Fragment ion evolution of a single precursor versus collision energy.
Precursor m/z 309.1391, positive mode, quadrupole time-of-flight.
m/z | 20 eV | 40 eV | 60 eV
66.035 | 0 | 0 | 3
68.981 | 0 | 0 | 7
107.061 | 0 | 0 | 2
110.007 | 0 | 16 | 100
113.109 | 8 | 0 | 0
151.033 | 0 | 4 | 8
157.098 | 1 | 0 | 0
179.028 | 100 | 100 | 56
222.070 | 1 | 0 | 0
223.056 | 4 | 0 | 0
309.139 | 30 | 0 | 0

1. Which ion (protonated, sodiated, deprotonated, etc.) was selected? [M+H]+
2. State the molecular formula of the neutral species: C14H20N4O2S
3. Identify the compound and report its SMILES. Cc1nn(C)c2sc(C(=O)N3CCN(CCO)CC3)cc12
